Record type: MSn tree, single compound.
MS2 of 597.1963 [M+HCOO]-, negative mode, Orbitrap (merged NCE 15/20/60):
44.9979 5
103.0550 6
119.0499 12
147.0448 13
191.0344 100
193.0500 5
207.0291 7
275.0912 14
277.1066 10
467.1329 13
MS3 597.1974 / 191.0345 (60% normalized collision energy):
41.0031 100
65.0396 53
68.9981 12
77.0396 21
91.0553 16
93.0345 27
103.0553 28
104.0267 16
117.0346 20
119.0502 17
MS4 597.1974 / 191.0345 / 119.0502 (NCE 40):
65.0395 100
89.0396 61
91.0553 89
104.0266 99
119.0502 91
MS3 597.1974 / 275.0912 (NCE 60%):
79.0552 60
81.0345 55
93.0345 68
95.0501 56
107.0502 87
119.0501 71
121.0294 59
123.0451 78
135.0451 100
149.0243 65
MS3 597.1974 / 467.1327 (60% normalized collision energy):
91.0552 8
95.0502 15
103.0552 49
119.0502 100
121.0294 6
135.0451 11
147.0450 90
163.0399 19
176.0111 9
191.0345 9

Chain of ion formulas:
C31H33O12-, minus C21H26O8 gives C10H7O4-, minus C2O3 gives C8H7O-
C31H33O12-, minus C16H18O7 gives C15H15O5-
C31H33O12-, minus C6H10O3 gives C25H23O9-
{"formula": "C30H32O10", "smiles": "CC(C)=CC(O)C12OC1C(=O)C1=C(C2=O)C2OC(C)C1C1C(C)OC=C3C(=O)C4(C(O)C=C(C)C)OC4C(=O)C321"}
